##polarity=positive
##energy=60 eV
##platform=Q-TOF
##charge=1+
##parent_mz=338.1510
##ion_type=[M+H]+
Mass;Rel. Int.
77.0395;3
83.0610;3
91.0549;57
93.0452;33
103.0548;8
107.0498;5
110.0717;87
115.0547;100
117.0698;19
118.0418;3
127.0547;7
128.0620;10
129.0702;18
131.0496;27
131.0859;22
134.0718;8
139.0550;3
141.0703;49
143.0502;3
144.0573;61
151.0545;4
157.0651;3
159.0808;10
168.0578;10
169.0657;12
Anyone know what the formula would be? C19H19N3O3
Give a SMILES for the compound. CC(=O)Nc1cccnc1NC(=O)C1CC12CCOc1ccccc12
